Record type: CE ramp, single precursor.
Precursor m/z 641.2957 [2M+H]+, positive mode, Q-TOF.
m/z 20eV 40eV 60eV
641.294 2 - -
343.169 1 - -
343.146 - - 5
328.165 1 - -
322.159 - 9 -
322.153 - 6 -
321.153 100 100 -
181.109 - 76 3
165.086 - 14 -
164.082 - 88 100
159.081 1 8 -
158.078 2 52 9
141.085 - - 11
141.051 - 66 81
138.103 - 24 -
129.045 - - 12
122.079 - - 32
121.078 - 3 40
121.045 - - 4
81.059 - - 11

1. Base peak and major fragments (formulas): 164.082 C8H10N3O+; 141.051 C8H7F2+
2. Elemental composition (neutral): C16H18F2N4O
3. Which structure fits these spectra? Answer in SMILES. CC(NC(=O)NC1CCc2cn[nH]c2C1)c1c(F)cccc1F
